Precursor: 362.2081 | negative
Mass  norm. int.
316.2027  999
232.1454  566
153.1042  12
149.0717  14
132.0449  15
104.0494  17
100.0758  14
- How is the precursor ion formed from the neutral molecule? [M+HCOO]-
- Monoisotopic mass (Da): 317.2103
- Which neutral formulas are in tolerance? C18H27N3O2 (-1.4 ppm), C11H27N9S (-3.5 ppm), C16H26F3N3 (+6.4 ppm), C16H32NO3P (-6.6 ppm), C14H23N9 (+7.1 ppm); 11 CHNOPSFCl formulas within 10 ppm
- So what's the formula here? C18H27N3O2
- Sum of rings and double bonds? 7
- In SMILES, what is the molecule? CC(C)CC(=O)N1CCC(NC(=O)CCc2ccncc2)CC1
- MS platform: Bruker timsTOF Pro 2
- Which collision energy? 20/40/60 eV combined
- Collision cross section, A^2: 195.9
